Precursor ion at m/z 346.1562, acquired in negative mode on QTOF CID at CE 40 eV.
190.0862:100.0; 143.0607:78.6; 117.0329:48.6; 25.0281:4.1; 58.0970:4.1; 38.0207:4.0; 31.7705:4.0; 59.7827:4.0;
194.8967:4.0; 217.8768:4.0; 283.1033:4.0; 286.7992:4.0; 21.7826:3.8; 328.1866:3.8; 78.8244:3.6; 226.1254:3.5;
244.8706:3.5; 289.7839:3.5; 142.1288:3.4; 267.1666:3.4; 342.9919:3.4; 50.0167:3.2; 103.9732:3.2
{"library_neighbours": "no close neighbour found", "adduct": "[M-H]-", "neutral_mass": "347.1634", "formula": "C21H21N3O2", "smiles": "COc1ccccc1C1CC1C(=O)NCc1ncc(-c2ccccc2)[nH]1"}
